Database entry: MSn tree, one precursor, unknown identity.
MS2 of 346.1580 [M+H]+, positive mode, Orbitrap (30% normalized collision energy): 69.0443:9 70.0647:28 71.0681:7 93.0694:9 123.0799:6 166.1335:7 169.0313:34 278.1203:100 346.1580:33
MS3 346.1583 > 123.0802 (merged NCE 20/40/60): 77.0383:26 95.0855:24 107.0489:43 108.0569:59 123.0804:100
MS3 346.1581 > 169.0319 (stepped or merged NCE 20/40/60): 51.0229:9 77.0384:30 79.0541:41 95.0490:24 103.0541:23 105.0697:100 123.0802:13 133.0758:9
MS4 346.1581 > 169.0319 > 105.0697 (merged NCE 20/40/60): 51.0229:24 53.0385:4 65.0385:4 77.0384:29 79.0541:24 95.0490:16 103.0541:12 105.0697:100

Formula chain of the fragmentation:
C18H24N3O2S+ -(C10H15N3)-> C8H9O2S+ -(O2S)-> C8H9+
1. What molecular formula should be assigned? C18H23N3O2S
2. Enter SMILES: Cc1ccc(S(=O)(=O)N2C3CCC2CC(n2ccnc2)C3)c(C)c1
